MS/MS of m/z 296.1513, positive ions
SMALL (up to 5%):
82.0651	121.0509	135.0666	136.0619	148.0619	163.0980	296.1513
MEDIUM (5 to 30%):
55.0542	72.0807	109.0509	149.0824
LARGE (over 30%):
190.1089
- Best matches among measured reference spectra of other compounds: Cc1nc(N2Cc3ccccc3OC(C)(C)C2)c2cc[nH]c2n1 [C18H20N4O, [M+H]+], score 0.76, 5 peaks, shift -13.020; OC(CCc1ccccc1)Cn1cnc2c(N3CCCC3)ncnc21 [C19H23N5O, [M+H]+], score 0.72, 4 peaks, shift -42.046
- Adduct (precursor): [M+H]+
- Monoisotopic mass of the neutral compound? 295.1433
- Candidate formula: C16H17N5O
- Assign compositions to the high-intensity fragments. 190.1089 C9H12N5+; 136.0619 C5H6N5+; 72.0807 C4H10N+; 55.0542 C4H7+
- Proposed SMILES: CC1(C)CN(c2ncnc3[nH]ncc23)Cc2ccccc2O1
- Instrument: Orbitrap ID-X
- Energy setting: NCE 45
